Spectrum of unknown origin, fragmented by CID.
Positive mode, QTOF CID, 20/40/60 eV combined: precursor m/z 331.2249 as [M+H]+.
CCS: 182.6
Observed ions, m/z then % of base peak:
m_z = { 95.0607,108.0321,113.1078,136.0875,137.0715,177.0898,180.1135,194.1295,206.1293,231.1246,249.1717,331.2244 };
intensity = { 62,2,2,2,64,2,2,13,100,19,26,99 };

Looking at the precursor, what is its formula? C17H27N6O+
Fragment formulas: 249.1717 C13H21N4O+; 231.1246 C12H15N4O+; 206.1293 C11H16N3O+; 194.1295 C10H16N3O+; 137.0715 C7H9N2O+; 95.0607 C5H7N2+
Empirical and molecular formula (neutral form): C17H26N6O
What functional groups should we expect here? amide, tertiary amine, imidazole, pyrazole
Known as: 1-[(1-methyl-1H-imidazol-2-yl)methyl]-4-(3-propyl-1H-pyrazole-5-carbonyl)-1,4-diazepane
Candidate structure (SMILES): CCCc1cc(C(=O)N2CCCN(Cc3nccn3C)CC2)[nH]n1
